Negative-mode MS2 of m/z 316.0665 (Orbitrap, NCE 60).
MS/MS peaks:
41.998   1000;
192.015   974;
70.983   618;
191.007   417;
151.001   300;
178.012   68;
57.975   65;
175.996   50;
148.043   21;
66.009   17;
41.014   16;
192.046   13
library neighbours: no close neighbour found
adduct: [M-H]-
formula: C14H12FN5OS
class: Organoheterocyclic compounds > Azoles > Thiazoles
smiles: CC(=NNc1nc(-c2ccc(F)cc2)cs1)c1nonc1C
